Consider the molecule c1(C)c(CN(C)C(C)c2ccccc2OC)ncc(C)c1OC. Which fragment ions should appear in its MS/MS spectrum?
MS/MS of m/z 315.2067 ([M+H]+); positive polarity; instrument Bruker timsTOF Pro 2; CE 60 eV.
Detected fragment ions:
(77.039,0.62)[C6H5+] (79.055,0.46)[C6H7+] (91.055,0.18)[C7H7+] (93.070,0.20)[C7H9+] (94.041,0.02)[C6H6O+] (103.055,0.58)[C8H7+] (105.070,1.00)[C8H9+] (119.049,0.03)[C8H7O+] (120.058,0.14)[C8H8O+] (120.081,0.30)[C8H10N+] (135.081,0.27)[C9H11O+] (150.092,0.09)[C9H12NO+]
CCS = 175.6
